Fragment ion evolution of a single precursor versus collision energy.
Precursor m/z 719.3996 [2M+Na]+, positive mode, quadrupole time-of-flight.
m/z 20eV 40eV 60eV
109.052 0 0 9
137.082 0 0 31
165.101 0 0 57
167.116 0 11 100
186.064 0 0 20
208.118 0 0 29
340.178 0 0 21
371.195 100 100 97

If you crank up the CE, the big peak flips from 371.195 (C19H28N2NaO4+) to 167.116 (C7H16N2NaO+).
FORMULA	C19H28N2O4
SMILES	CC=Cc1ccc(OCC(=O)N(C)CC(=O)NC(C)(C)C)c(OC)c1
